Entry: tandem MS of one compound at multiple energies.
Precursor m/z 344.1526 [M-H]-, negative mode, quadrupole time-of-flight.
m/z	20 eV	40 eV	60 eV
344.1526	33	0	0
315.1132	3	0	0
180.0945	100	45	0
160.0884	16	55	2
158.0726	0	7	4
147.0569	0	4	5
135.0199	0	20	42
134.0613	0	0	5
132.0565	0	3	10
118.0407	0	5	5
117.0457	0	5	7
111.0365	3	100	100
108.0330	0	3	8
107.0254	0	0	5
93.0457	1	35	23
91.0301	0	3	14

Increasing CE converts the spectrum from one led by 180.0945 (C9H11FN3-) to one led by 111.0365 (C5H4FN2-).
Which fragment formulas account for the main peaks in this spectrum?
180.0945 C9H11FN3-; 160.0884 C9H10N3-; 135.0199 C6H3N2O2-; 111.0365 C5H4FN2-; 93.0457 C5H5N2-; 91.0301 C5H3N2-
MolecularFormula:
C17H20FN5O2
Proposed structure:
CCOc1ccc(NC(=O)N2CCN(c3ncccc3F)CC2)cn1
What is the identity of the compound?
N-(6-ethoxypyridin-3-yl)-4-(3-fluoropyridin-2-yl)piperazine-1-carboxamide
